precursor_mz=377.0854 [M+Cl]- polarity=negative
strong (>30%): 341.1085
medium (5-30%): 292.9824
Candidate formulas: C14H19FN4O3S (-0.6 ppm), C17H18N4O2S (+2.8 ppm), C13H18N4O7 (-4.5 ppm), C9H23ClN8S2 (-4.6 ppm), C14H22ClF3N2S (+4.6 ppm); 37 CHNOPSFCl formulas within 5 ppm. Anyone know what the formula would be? C14H19FN4O3S. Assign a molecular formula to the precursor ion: C14H19ClFN4O3S-. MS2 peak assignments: 341.1085 C14H18FN4O3S-. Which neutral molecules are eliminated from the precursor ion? ClH (hydrogen chloride) to 341.1085. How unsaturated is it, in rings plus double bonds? 7. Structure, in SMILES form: CC(CO)NS(=O)(=O)c1cc(F)ccc1NCc1ccn(C)n1. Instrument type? Orbitrap ID-X. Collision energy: NCE 15.
